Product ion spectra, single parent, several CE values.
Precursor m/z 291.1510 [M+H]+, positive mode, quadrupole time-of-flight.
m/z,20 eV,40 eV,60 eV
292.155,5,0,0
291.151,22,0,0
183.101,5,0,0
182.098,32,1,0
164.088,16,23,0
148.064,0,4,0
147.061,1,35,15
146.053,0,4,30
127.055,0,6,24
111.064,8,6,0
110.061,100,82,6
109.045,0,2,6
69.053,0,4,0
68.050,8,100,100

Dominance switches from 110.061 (C6H8NO+) to 68.050 (C4H6N+) across the collision energy range.
Q: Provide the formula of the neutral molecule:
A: C16H19FN2O2
Q: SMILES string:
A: Cc1noc(C)c1CN1CC(O)CC1c1ccc(F)cc1
